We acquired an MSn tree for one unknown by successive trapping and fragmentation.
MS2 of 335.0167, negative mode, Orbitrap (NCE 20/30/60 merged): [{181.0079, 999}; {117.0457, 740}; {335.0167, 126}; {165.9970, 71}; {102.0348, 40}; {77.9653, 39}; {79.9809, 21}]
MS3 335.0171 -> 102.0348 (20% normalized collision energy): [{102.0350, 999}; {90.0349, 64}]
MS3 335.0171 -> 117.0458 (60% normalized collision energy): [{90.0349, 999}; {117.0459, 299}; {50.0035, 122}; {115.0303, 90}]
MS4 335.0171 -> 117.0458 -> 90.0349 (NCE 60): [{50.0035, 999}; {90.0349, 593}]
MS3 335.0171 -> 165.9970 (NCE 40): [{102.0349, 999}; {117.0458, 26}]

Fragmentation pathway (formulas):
C14H11N2O4S2- -(C7H7NO4S2)-> C7H4N-
C14H11N2O4S2- -(C7H7NO2S)-> C7H4NO2S-
ADDUCT: [M-H]-
FORMULA: C14H12N2O4S2
SMILES: N#Cc1cccc(S(=O)(=O)NC(CC(=O)O)c2ccsc2)c1
